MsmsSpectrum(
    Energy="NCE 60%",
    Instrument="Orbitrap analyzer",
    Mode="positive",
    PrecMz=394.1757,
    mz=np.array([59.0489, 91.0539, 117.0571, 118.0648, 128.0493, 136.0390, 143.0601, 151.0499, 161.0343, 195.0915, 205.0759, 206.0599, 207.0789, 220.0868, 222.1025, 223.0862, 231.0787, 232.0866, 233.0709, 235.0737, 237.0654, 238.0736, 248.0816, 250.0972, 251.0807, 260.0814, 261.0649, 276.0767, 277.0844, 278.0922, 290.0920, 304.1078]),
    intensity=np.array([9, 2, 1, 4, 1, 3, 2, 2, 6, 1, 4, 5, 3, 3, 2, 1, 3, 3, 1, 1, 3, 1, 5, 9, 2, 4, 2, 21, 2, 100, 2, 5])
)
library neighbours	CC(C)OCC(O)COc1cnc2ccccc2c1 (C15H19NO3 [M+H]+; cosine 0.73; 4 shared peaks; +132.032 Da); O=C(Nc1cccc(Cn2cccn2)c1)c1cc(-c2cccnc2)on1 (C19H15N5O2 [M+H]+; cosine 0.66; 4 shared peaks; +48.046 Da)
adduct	[M+H]+
neutral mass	393.1689
formula	C22H23N3O4
class	Organoheterocyclic compounds > Diazanaphthalenes > Benzodiazines
smiles	C#Cc1cccc(Nc2ncnc3cc(OCCOC)c(OCCOC)cc23)c1
name	Erlotinib
